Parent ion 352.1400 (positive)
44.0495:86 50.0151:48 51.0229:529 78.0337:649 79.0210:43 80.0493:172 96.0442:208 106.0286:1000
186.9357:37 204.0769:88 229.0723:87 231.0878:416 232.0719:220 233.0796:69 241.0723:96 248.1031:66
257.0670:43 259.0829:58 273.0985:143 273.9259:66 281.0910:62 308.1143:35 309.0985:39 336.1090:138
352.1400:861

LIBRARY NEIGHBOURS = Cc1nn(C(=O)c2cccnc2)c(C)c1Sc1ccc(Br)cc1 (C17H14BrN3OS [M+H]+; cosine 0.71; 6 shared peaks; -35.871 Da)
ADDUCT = [M+H]+
FORMULA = C18H17N5O3
SMILES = c1ncccc1C(=O)N=c1nc2c(OC)c(OC)ccc2c2n1CCN2
NAME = PIK-90
INSTRUMENT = Orbitrap ID-X, MSn scans merged into one pseudo-MS2
COLLISION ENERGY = NCE 20/40/45/60 merged
